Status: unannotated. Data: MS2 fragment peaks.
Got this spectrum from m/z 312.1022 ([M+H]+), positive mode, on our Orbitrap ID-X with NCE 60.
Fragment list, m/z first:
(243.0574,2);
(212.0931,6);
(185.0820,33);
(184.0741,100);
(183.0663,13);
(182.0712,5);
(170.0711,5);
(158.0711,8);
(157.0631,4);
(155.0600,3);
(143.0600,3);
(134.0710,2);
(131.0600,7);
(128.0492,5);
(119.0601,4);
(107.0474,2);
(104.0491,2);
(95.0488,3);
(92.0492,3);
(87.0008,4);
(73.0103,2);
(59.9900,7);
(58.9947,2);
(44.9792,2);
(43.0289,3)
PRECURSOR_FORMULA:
C14H14N7S+
Exercise: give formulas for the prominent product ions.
158.0711 C9H8N3+; 157.0631 C9H7N3+; 143.0600 C9H7N2+; 128.0492 C9H6N+
Single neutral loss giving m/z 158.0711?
C5H6N4S
What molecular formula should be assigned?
C14H13N7S
Tentative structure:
CC1=Nn2c(nnc2-c2cnn(-c3ccccc3)c2N)SC1
Chemical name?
4-(6-methyl-7H-[1,2,4]triazolo[3,4-b][1,3,4]thiadiazin-3-yl)-1-phenyl-1H-pyrazol-5-ylamine
